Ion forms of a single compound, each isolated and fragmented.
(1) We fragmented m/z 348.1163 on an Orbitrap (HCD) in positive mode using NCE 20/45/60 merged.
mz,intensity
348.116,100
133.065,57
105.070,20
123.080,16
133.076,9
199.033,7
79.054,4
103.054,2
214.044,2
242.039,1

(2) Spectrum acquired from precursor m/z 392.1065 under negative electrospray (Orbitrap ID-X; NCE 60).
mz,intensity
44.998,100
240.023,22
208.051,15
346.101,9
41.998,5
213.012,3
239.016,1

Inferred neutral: 347.1090 from 348.1163 as [M+H]+; 347.1083 from 392.1065 as [M+HCOO]-
Which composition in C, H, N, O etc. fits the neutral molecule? C20H17N3OS. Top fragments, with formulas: from the [M+HCOO]- precursor, 346.101 C20H16N3OS-, 240.023 C12H6N3OS-, 41.998 CNO-. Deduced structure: Cc1ccc(C(=O)Nc2cccc(-c3cn4ccsc4n3)c2)cc1C.
